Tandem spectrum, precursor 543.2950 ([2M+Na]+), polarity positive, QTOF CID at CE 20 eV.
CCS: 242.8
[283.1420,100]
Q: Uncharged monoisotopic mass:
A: 260.1525
Q: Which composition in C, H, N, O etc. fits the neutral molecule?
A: C15H20N2O2
Q: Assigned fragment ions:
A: 283.1420 C15H20N2NaO2+
Q: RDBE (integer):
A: 7
